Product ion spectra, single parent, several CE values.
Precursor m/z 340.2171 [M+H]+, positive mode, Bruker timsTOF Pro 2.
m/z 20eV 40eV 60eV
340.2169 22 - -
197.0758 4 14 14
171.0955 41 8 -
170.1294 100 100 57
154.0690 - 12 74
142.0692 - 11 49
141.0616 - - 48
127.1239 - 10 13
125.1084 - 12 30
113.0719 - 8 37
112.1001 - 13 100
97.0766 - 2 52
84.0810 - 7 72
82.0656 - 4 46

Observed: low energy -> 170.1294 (C8H16N3O+) base peak; high energy -> 112.1001 (C6H12N2+) base peak.
Suggest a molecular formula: C16H29N5OS. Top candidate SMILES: CCc1nc(CCNC(=O)NCC2CN(C)CCN2C)sc1C.
